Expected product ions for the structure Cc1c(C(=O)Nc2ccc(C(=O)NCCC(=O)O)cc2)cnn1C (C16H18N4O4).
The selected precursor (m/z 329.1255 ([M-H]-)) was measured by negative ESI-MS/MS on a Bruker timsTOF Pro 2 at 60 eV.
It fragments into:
m/z: 88.0393; Int: 0.10 C3H6NO2- / m/z: 92.0492; Int: 1.00 C6H6N- / m/z: 95.0611; Int: 0.14 C5H7N2- / m/z: 117.0455; Int: 0.57 C7H5N2- / m/z: 131.0617; Int: 0.02 C8H7N2- / m/z: 135.0566; Int: 0.64 C7H7N2O- / m/z: 147.0560; Int: 0.03 C8H7N2O- / m/z: 161.0360; Int: 0.02 C8H5N2O2-
CCS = 191.7
